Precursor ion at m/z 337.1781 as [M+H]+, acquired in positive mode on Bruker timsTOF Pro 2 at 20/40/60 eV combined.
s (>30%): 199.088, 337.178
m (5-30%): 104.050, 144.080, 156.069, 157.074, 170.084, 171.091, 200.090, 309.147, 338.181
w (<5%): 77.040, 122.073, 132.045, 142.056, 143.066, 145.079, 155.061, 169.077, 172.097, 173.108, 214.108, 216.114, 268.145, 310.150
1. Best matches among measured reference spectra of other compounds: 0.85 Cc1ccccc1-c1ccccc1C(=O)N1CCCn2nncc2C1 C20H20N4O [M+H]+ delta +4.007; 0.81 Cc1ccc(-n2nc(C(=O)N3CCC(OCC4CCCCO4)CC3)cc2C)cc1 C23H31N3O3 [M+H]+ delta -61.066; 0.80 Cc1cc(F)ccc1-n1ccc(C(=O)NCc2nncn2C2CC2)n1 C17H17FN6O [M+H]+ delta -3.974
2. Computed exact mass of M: 336.1699
3. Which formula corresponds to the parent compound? C18H20N6O
4. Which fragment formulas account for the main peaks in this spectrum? 309.147 C16H17N6O+, 199.088 C12H11N2O+, 171.091 C11H11N2+, 170.084 C11H10N2+, 169.077 C11H9N2+, 156.069 C10H8N2+, 155.061 C10H7N2+
5. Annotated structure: Cc1c(C(=O)NC2(c3nnc[nH]3)CCC2)ccc2cnc(C3CC3)n12
